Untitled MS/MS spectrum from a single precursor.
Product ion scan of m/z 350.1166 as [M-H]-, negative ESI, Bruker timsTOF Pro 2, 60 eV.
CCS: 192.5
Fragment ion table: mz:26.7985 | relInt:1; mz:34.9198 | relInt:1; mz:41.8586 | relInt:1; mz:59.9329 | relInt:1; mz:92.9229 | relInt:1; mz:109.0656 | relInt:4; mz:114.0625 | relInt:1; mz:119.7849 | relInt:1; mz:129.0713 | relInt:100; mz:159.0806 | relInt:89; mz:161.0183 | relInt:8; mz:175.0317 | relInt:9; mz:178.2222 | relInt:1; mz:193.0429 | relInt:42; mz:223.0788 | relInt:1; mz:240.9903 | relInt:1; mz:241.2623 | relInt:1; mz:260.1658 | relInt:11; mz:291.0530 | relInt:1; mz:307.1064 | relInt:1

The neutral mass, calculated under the [M-H]- assumption, is 350.1166 + 1.0073 = 351.1239 Da.
Formula: C18H22ClNO4, +0.4 ppm, RDBE 8 (one of 78 candidates at 10 ppm).
Major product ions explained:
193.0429 C11H10ClO-, loss of C7H11NO3
175.0317 C11H8Cl-, loss of C7H13NO4
161.0183 C10H6Cl-, loss of C8H15NO4
159.0806 C11H11O-, loss of C7H10ClNO3
129.0713 C10H9-, loss of C8H12ClNO4
Pieces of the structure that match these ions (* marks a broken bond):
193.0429 *C1(c2ccc(Cl)cc2)CCOCC1
159.0806 *c1ccc(C2(*)CCOCC2)cc1
Compound: CC1(C(=O)O)CCN(C(=O)C2(c3ccc(Cl)cc3)CCOCC2)C1; Formula: C18H22ClNO4
